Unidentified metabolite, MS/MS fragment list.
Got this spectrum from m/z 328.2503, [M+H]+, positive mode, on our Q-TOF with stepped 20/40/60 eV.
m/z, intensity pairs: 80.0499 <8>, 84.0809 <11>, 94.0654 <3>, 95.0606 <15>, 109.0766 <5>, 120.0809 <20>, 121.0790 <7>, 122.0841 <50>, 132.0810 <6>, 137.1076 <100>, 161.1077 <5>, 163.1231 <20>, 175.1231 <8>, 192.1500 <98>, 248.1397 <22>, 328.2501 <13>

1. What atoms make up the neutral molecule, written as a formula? C19H29N5
2. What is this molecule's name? [(3-tert-butyl-1H-pyrazol-4-yl)methyl]({[(2R,3S)-1-methyl-2-(pyridin-3-yl)pyrrolidin-3-yl]methyl})amine
3. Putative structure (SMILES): N(Cc1c[nH]nc1C(C)(C)C)CC1CCN(C)C1c1cccnc1
